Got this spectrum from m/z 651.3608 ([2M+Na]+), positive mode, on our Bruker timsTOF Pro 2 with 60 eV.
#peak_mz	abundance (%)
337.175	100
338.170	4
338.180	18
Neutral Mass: 314.1855
Formula: C16H22N6O
